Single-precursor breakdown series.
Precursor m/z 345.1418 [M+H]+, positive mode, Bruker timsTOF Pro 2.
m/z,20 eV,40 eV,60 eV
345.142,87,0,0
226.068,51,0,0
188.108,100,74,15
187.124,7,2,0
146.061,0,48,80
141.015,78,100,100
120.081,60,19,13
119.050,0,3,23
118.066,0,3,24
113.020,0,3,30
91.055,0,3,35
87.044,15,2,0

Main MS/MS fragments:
226.068 C11H10F2NO2+, 141.015 C7H3F2O+, 118.066 C8H8N+, 113.020 C6H3F2+, 91.055 C7H7+
Provide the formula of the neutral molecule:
C19H18F2N2O2
Give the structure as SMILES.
O=C(NCCCC(=O)N1Cc2ccccc2C1)c1c(F)cccc1F
